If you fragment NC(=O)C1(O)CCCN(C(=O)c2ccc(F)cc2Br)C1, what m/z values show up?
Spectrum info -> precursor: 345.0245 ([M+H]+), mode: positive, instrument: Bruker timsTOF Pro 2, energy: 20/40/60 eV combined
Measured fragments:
94.021/9% [C6H3F+]  127.086/4% [C6H11N2O+]
172.940/33% [C6H3BrF+]  200.935/100% [C7H3BrFO+]
300.003/17% [C12H12BrFNO2+]  345.024/23% [C13H15BrFN2O3+]
Ion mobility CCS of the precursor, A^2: 161.2
